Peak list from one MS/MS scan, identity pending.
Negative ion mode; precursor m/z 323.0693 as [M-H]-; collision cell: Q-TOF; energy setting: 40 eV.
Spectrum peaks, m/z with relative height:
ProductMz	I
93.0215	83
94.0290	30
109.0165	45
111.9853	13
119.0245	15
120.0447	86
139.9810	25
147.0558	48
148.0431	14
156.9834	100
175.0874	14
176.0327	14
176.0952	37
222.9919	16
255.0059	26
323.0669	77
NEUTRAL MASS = 324.0755
PRECURSOR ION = C12H14F3N2O3S-
FRAGMENTS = 255.0059 C7H6F3N2O3S-; 222.9919 C7H4F3NO2S-; 176.0327 C7H5F3NO-; 156.9834 C5H3NO3S-; 148.0431 C5H10NO2S-; 139.9810 C5H2NO2S-; 94.0290 C5H4NO-; 93.0215 C5H3NO-
FORMULA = C12H15F3N2O3S
RDBE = 5
SMILES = C1CCC(NS(=O)(=O)c2ccc(OCC(F)(F)F)nc2)C1
